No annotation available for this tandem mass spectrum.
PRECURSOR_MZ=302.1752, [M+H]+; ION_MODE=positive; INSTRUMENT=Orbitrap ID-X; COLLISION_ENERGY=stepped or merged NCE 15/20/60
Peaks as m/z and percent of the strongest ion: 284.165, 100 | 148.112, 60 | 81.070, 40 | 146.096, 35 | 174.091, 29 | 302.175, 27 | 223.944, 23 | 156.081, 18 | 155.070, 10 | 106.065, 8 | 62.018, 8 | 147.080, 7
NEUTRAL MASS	301.1678
PRECURSOR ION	C18H24NO3+
FRAGMENTS	284.165 C18H22NO2+; 148.112 C10H14N+; 81.070 C6H9+
NEUTRAL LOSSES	H2O (water) to 284.165
FORMULA	C18H23NO3
RDBE	8
GROUPS	carboxylic acid; amide; benzene ring
SMILES	c1ccc2c(c1NC(=O)C1CCCCC1C(=O)O)CCCC2
